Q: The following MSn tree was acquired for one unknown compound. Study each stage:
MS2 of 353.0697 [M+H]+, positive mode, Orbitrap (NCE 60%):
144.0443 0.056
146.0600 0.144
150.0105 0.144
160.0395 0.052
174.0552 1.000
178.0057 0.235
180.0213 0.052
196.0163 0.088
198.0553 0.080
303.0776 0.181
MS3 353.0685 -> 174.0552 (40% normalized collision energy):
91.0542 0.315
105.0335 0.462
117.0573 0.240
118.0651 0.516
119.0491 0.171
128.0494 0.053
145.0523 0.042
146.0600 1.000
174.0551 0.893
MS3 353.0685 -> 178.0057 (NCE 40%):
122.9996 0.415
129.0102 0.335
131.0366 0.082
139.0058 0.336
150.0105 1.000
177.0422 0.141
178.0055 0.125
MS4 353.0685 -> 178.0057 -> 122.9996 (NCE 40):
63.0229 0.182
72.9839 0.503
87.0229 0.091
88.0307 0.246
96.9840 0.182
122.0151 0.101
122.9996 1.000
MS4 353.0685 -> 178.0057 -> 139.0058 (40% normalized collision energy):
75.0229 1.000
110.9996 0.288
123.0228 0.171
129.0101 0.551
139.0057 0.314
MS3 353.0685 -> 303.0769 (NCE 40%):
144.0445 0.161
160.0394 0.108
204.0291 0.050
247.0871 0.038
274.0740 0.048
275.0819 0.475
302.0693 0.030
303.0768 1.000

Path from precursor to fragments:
C19H14ClN2O3+ -(C9H6ClNO)-> C10H8NO2+
C19H14ClN2O3+ -(C10H9NO2)-> C9H5ClNO+ -(C2HNO)-> C7H4Cl+
C19H14ClN2O3+ -(C10H9NO2)-> C9H5ClNO+ -(ClH4)-> C9HNO+
C19H14ClN2O3+ -(CH3Cl)-> C18H11N2O3+
Formula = C19H13ClN2O3
Smiles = c1(Cl)ccc(NC2=CC(=O)c3c(c4cc(O)ccc4n3C)C2=O)cc1
Name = Antifungal agent 1
